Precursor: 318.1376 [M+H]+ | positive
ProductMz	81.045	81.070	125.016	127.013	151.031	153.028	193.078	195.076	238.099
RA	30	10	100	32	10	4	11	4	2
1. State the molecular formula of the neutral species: C17H20ClN3O
2. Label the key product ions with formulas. 193.078 C12H14Cl+; 151.031 C9H8Cl+; 125.016 C7H6Cl+; 81.070 C6H9+; 81.045 C4H5N2+
3. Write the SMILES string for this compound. C1CCCCC1(C(=O)NCc1c[nH]cn1)c1cccc(Cl)c1
4. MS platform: Bruker timsTOF Pro 2
5. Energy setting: 40 eV
6. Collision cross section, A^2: 178.9
